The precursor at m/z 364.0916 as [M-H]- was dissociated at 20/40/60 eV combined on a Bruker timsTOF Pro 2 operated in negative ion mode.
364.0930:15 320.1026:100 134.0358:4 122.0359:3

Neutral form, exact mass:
365.0987
Predicted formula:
C17H14F3N3O3
Identify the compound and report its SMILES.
O=C(O)c1cnc(C(=O)N2CCC(c3cccc(C(F)(F)F)c3)C2)cn1
